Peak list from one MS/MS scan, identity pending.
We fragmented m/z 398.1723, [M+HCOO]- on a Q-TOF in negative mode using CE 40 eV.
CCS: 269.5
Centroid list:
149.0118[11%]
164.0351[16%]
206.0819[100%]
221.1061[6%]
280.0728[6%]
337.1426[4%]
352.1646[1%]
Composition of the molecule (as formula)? C20H23N3O3
Putative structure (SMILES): CCC(C)C(=O)Nc1ccc(OC)c(OCc2cn3ccccc3n2)c1
Identify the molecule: N-[3-({imidazo[1,2-a]pyridin-2-yl}methoxy)-4-methoxyphenyl]-2-methylbutanamide
